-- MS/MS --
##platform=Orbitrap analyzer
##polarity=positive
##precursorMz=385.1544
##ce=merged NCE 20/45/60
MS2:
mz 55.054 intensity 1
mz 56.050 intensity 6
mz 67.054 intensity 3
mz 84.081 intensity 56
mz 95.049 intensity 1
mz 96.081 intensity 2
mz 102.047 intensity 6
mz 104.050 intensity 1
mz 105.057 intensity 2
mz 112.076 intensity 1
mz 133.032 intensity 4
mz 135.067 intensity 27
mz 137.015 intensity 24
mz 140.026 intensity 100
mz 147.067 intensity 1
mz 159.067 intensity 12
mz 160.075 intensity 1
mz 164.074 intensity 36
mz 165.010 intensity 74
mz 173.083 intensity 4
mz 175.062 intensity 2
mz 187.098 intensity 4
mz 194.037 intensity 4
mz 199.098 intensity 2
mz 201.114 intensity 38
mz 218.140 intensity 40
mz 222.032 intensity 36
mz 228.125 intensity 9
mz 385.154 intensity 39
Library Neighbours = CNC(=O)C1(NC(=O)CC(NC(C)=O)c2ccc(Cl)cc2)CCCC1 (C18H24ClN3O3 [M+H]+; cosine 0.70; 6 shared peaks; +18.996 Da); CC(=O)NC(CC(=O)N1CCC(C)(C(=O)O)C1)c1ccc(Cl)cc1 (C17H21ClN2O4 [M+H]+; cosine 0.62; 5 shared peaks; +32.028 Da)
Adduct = [M+H]+
Candidate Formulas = C19H21ClN6O (+1.5 ppm), C11H19F3N8O4 (-2.6 ppm), C19H23F3N2OS (-3.1 ppm), C13H22F6N2O4 (-3.3 ppm), C14H26F5O4P (-4.6 ppm); 58 CHNOPSFCl formulas within 5 ppm
Formula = C19H21ClN6O
Smiles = O=C(CNc1cccc(Cl)c1)NC1CCCN(c2ncnc3[nH]ccc23)C1
Name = BTK IN-1
